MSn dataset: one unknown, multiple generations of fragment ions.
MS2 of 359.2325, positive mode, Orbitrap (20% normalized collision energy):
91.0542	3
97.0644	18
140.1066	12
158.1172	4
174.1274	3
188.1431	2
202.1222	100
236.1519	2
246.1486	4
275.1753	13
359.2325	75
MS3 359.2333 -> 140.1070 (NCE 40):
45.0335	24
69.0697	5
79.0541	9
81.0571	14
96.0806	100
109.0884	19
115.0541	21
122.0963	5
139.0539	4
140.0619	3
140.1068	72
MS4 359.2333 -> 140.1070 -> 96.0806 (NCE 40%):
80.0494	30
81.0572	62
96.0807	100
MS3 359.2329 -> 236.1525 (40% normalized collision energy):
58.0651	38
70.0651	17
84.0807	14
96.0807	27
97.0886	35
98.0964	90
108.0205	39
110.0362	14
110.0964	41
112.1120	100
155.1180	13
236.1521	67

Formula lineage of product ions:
C21H31N2O3+ -(C13H17NO2)-> C8H14NO+ -(C2H4O)-> C6H10N+
C21H31N2O3+ -(C8H11O)-> C13H20N2O2+
adduct: [M+H]+
formula: C21H30N2O3
smiles: O=C(N1CCC(Cc2ccccc2)CC1)N1CCOC2(CCCOC2)C1
